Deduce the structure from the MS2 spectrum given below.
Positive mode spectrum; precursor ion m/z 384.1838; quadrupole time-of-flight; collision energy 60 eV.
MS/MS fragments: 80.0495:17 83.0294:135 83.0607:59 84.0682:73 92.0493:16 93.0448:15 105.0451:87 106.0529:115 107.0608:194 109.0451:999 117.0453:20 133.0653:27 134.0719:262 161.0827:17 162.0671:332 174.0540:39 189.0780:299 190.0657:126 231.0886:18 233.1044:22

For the [M+H]+ case the neutral comes to 384.1838 - 1.0073 = 383.1765 Da.
Taking C20H22FN5O2 from the 63 candidates at 10 ppm (+2.0 ppm error, RDBE 12).
Identify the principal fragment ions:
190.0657 C11H9FNO+, loss of C9H14N4O
109.0451 C7H6F+, loss of C13H17N5O2; fluorobenzyl
107.0608 C6H7N2+, loss of C14H16FN3O2
105.0451 C6H5N2+, loss of C14H18FN3O2
84.0682 C4H8N2+, loss of C16H15FN3O2
Fragment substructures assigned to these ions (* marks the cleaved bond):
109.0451 *Cc1cccc(F)c1
84.0682 *N1CCN(*)CC1
Solution: 4-{4-[(3-fluorophenyl)methyl]piperazine-1-carbonyl}-1,6-dimethyl-1H,2H,3H-pyrazolo[3,4-b]pyridin-3-one (C20H22FN5O2), SMILES c1(C(=O)N2CCN(Cc3cccc(F)c3)CC2)cc(C)nc2c1c(=O)[nH]n2C.
